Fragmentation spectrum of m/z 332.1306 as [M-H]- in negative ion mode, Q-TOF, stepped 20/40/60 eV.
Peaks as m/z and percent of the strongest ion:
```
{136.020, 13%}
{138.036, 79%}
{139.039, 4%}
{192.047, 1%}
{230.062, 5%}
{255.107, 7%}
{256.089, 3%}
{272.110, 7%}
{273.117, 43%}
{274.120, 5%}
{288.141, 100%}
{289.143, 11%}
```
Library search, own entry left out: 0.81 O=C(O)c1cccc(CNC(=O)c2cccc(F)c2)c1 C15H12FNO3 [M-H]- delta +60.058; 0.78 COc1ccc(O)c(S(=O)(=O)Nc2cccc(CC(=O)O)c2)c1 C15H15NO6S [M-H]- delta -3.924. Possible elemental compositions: C10H22ClF2N5O3 (-0.1 ppm), C18H20FNO4 (+0.7 ppm), C16H25F2NS2 (-5.3 ppm), C10H21F2N3O7 (+9.4 ppm); 50 CHNOPSFCl formulas within 10 ppm. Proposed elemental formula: C18H20FNO4. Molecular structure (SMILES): COc1ccc(C(NC(=O)C2CC3C=CC2CC3)C(=O)O)cc1F.
